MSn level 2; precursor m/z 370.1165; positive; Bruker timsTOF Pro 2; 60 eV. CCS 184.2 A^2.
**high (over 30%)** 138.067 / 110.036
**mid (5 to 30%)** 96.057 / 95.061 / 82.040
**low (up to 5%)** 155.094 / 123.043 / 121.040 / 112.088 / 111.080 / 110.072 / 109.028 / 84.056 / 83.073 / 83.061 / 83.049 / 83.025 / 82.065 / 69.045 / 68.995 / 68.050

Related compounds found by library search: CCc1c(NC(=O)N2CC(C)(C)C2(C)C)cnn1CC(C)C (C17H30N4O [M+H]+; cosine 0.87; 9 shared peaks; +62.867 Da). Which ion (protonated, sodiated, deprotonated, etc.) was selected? [M+H]+. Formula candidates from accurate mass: C12H18F3N5O3S (+2.7 ppm), C15H17F2N5O2S (+5.7 ppm), C15H21ClN5O2P (-7.9 ppm); 108 CHNOPSFCl formulas within 10 ppm. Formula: C12H18F3N5O3S. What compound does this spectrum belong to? 3-(1-ethyl-1H-pyrazol-4-yl)-1-(1-trifluoromethanesulfonylpiperidin-4-yl)urea. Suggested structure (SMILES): CCn1cc(NC(=O)NC2CCN(S(=O)(=O)C(F)(F)F)CC2)cn1.
